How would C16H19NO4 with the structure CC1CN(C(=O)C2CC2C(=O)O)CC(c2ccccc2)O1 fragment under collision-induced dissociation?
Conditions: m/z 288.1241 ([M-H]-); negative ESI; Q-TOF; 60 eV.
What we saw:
+++ 30-100%:
85.0305 / 117.0350
++ 5-30%:
77.0394 / 116.0526 / 121.0541
+ 0-5%:
91.0565 / 119.0522
CCS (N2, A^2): 180.6
